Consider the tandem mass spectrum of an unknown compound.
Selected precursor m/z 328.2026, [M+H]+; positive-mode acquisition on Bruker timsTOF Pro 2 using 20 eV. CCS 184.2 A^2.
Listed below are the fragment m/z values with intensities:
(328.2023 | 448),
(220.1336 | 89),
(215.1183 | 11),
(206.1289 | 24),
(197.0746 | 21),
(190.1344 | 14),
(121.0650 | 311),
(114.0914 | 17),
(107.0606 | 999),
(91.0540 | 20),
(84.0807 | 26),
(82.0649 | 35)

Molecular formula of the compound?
C19H25N3O2
Structure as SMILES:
C=Cn1cc(CN2CCC(OCc3ccccc3OC)CC2)cn1
